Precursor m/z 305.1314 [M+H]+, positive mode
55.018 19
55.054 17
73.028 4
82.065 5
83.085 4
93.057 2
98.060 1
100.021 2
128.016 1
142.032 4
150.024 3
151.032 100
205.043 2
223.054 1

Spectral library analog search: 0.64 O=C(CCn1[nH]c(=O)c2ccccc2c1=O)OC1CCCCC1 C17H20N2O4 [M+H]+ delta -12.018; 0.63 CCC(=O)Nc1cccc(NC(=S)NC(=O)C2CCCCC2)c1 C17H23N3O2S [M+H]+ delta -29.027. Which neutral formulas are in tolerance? C16H20N2O2S (-1.4 ppm), C11H23F2O5P (-3.3 ppm), C24H16 (-3.5 ppm); 23 CHNOPSFCl formulas within 5 ppm. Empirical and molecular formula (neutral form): C16H20N2O2S. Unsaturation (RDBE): 8. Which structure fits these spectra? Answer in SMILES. c1cccc2c1nc(SCCC(=O)O)n2C1CCCCC1. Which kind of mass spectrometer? Orbitrap ID-X. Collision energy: NCE 60.
